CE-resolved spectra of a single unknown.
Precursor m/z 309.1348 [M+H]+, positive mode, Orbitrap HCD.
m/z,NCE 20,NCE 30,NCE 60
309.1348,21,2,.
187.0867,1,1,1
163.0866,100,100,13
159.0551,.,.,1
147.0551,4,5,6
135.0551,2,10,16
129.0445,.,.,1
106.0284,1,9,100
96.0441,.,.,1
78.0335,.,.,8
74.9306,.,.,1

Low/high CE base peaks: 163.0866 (C9H11N2O+) / 106.0284 (C6H4NO+).
Main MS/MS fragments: 163.0866 C9H11N2O+; 135.0551 C7H7N2O+; 106.0284 C6H4NO+. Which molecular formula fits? C17H16N4O2. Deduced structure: O=C(NCCCn1cnc2ccccc2c1=O)c1ccncc1.
